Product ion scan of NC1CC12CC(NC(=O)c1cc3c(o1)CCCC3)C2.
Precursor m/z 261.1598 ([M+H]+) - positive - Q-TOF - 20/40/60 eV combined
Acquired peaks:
77.0389 = 0.12
91.0544 = 0.09
96.0810 = 0.13
121.0290 = 0.03
149.0602 = 1.00
206.1180 = 0.05
232.1334 = 0.16
261.1601 = 0.28
CCS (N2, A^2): 167.8
